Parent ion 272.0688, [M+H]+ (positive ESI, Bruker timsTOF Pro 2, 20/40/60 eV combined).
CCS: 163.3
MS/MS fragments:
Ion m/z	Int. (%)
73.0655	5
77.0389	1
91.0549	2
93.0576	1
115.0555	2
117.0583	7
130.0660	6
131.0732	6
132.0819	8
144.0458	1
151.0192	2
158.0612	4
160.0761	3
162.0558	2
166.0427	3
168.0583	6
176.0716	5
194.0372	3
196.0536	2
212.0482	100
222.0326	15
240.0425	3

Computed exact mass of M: 271.0611
Formula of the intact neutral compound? C12H14ClNO4
Suggested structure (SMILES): COC(C)(C)C(=O)Nc1ccc(Cl)c(C(=O)O)c1
Molecule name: 2-chloro-5-(2-methoxy-2-methylpropanamido)benzoic acid
